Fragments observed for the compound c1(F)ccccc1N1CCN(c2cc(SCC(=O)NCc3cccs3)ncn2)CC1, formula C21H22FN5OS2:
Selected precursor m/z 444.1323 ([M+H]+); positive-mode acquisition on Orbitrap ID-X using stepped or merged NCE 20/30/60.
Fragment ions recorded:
strong (>30%): 331.102
medium (5-30%): 97.011 166.044 303.108 444.132
weak (<5%): 150.071 153.012 230.109
